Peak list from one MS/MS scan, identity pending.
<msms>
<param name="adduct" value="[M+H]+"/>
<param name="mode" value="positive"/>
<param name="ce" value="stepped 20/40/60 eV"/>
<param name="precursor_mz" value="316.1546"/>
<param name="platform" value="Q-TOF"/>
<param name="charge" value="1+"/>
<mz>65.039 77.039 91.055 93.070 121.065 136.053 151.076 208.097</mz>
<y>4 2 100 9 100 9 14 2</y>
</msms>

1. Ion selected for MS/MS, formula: C18H22NO4+
2. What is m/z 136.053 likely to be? C8H8O2+
3. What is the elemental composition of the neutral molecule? C18H21NO4
4. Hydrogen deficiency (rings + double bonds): 9
5. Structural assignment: COc1ccccc1CNC(=O)COc1ccc(C)cc1OC
